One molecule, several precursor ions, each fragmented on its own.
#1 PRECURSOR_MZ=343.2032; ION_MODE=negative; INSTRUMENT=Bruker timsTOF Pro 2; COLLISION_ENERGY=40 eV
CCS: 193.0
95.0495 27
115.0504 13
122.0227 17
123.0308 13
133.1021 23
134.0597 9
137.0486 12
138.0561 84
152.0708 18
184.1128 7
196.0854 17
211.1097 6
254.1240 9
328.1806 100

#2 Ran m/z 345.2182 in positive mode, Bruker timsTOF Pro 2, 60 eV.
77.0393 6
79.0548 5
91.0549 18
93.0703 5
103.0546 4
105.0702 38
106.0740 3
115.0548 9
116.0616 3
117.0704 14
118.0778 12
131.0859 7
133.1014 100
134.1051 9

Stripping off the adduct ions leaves 344.2105 from 343.2032 as [M-H]-, 344.2109 from 345.2182 as [M+H]+.
1. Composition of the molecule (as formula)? C20H28N2O3
2. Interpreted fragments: from the [M+H]+ precursor, 133.1014 C10H13+; 118.0778 C9H10+; 117.0704 C9H9+; 105.0702 C8H9+; 91.0549 C7H7+
3. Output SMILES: Cc1cc(C)c(CNC(CO)CNC(=O)c2cc(C)oc2C)c(C)c1
